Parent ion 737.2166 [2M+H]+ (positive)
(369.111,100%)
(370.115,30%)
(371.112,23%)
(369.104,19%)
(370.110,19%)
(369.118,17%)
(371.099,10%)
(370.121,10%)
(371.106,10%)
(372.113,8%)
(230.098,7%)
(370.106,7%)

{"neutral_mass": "368.1040", "formula": "C19H17ClN4O2", "precursor_ion": "C38H35Cl2N8O4+", "smiles": "O=C(NCc1nc2ccccc2[nH]1)C1CC(=O)N(c2ccc(Cl)cc2)C1", "name": "N-[(1H-1,3-benzodiazol-2-yl)methyl]-1-(4-chlorophenyl)-5-oxopyrrolidine-3-carboxamide", "instrument": "Bruker timsTOF Pro 2", "collision_energy": "40 eV"}
